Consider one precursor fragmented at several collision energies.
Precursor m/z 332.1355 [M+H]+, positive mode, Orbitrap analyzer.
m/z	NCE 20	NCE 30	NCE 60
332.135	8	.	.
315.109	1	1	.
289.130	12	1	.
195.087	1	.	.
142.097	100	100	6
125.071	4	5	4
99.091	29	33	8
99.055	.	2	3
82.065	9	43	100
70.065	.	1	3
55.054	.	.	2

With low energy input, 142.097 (C6H12N3O+) is the prominent product ion; with high energy input, 82.065 (C5H8N+) is.
- Fragment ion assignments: 289.130 C14H17N4O3+, 142.097 C6H12N3O+, 99.091 C5H11N2+, 82.065 C5H8N+
- Anyone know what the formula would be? C15H17N5O4
- Compound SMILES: NC(=O)NC1CCN(Cc2nc(-c3ccc4c(c3)OCO4)no2)C1
